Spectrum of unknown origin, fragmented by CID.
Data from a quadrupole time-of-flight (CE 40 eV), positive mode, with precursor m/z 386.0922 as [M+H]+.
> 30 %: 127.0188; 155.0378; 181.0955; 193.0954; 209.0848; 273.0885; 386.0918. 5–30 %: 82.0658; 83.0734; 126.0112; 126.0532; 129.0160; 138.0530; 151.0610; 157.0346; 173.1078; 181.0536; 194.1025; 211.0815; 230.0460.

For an [M+H]+ ion, the uncharged species has mass 386.0922 - 1.0073 = 385.0849 Da.
Formula: C14H19ClF3N3O2S, +2.8 ppm, RDBE 5 (one of 156 candidates at 10 ppm).
Fragment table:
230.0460 C7H11F3NO2S+, loss of C7H9ClN2
193.0954 C8H12F3N2+, loss of C6H8ClNO2S
181.0955 C7H12F3N2+, loss of C7H8ClNO2S
173.1078 C11H13N2+, loss of C3H7ClF3NO2S
126.0532 C4H7F3N+, loss of C10H13ClN2O2S
83.0734 C5H9N+, loss of C9H11ClF3N2O2S
82.0658 C5H8N+, loss of C9H12ClF3N2O2S
Annotated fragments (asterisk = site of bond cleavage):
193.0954 *CN1CCC(N(*)CC(F)(F)F)CC1
181.0955 *N1CCC(N(*)CC(F)(F)F)CC1
173.1078 *c1cccnc1CN1CCC(*)CC1
83.0734 *C1CCN(*)CC1
The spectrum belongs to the C14H19ClF3N3O2S compound CS(=O)(=O)N(CC(F)(F)F)C1CCN(Cc2ncccc2Cl)CC1.
